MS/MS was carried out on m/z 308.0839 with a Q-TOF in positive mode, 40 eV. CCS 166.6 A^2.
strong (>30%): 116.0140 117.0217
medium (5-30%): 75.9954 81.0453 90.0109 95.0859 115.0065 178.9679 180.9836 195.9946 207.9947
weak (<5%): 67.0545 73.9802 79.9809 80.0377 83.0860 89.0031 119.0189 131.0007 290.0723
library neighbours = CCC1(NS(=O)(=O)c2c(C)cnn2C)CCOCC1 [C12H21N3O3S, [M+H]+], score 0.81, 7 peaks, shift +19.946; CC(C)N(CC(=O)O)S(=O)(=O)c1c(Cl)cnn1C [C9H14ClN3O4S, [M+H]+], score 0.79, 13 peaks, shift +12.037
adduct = [M+H]+
formula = C11H18ClN3O3S
fragments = 195.9946 C4H7ClN3O2S+, 178.9679 C4H4ClN2O2S+, 117.0217 C4H6ClN2+
rdbe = 4
smiles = O=S(=O)(NCC1(O)CCCCC1)c1c(Cl)cnn1C
